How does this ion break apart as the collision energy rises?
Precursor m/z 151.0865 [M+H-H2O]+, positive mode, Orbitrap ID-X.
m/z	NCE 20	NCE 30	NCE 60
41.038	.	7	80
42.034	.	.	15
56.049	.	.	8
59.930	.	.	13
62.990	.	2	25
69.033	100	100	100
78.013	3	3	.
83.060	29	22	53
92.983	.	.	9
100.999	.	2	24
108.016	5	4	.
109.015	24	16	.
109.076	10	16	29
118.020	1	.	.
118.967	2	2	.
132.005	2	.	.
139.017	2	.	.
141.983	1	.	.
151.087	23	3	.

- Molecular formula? C8H12N2O2
- Candidate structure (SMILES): n1c(C)ccn1C(C)CC(=O)O
